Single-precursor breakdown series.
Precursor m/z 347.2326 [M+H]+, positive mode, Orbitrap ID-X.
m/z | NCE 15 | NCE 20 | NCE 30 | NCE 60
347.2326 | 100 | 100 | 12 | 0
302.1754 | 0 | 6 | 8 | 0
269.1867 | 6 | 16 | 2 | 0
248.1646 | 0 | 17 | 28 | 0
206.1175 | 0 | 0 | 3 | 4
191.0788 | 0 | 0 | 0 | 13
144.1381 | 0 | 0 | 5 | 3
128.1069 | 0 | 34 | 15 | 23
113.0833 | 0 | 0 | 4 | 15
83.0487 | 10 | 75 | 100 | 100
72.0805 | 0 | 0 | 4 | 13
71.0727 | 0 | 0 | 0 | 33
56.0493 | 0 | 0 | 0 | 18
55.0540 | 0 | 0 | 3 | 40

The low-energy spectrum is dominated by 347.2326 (C20H31N2O3+), the high-energy spectrum by 83.0487 (C5H7O+).
1. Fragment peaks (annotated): 248.1646 C15H22NO2+, 128.1069 C7H14NO+, 113.0833 C6H11NO+, 83.0487 C5H7O+, 72.0805 C4H10N+, 71.0727 C4H9N+, 56.0493 C3H6N+, 55.0540 C4H7+
2. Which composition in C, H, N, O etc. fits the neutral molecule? C20H30N2O3
3. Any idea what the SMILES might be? CCN1CCN(C(=O)COc2cccc(C(C)C)c2)CC12CCOC2
